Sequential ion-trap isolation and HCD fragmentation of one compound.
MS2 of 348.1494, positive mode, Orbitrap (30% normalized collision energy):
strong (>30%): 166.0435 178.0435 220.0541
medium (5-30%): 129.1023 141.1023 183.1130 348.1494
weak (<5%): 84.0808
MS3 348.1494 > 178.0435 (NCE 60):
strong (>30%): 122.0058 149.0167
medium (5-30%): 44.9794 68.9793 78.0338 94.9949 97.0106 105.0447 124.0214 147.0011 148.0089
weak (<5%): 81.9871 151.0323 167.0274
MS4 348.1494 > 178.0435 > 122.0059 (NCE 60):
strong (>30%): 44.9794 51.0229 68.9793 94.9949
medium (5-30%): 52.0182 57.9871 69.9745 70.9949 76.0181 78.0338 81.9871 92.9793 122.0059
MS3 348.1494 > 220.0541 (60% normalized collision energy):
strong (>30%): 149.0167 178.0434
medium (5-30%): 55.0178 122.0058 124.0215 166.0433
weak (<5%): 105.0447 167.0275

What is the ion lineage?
C16H22N5O2S+ -(C8H14N2O2)-> C8H8N3S+ -(C2H4N2)-> C6H4NS+
C16H22N5O2S+ -(C6H12N2O)-> C10H10N3OS+
{"adduct": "[M+H]+", "formula": "C16H21N5O2S", "smiles": "CC(=O)N1CCN(C(=O)CCNc2ncnc3scc(C)c23)CC1"}
